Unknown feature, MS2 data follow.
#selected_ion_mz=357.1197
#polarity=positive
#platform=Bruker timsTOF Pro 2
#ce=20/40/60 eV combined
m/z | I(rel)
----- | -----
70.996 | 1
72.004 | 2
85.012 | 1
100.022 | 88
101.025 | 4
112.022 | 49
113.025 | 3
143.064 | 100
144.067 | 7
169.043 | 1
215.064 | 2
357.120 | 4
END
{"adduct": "[M+H]+", "neutral_mass": "356.1119", "precursor_ion": "C15H19F2N4O2S+", "fragments": "112.022 C5H6NS+", "formula": "C15H18F2N4O2S", "rdbe": "8", "groups": "urea, pyridine, thiazole", "smiles": "Cc1csc(CN(C)C(=O)NCc2ccnc(OCC(F)F)c2)n1"}
